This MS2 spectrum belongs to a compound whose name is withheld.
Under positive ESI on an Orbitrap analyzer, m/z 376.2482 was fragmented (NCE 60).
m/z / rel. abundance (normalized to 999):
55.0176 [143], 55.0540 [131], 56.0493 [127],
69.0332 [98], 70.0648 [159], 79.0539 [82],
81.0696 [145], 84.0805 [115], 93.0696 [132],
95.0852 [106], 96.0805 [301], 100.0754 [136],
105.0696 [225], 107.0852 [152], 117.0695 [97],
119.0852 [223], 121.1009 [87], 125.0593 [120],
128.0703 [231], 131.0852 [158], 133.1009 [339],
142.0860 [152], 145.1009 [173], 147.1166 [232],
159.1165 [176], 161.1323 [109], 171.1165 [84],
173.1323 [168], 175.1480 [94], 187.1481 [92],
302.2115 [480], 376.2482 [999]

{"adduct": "[M+H]+", "formula": "C22H33NO4", "smiles": "CCC1C2CCCCN3C(C4CC(C)C(=O)O4)CC(C4C(C)C(=O)OC14)C23", "main_family": "Stemonaceae"}
